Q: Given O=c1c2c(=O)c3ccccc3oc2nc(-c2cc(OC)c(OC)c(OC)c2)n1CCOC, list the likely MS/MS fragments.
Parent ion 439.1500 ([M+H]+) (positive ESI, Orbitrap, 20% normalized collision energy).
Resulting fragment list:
439.1496 100 C23H23N2O7+
381.1077 12 C20H17N2O6+
59.0488 4 C3H7O+
407.1237 3 C22H19N2O6+
